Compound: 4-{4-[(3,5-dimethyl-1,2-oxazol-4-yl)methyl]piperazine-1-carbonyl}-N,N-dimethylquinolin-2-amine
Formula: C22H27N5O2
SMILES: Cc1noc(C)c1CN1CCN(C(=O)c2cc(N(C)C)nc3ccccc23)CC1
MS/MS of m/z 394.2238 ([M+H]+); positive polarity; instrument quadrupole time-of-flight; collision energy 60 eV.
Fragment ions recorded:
DOMINANT [> 30 %] at m/z 172.100 [C11H12N2+] 171.092 [C11H11N2+].
INTERMEDIATE [5–30 %] at m/z 130.066 [C9H8N+] 144.081 157.076 [C10H9N2+] 143.073 110.060 [C6H8NO+] 186.116 [C12H14N2+].
MINOR [≤ 5 %] at m/z 129.058 [C9H7N+] 128.050 [C9H6N+] 156.069 [C10H8N2+] 228.113 [C13H14N3O+] 187.123 170.084 [C11H10N2+] 68.050 [C4H6N+] 69.034 [C4H5O+].
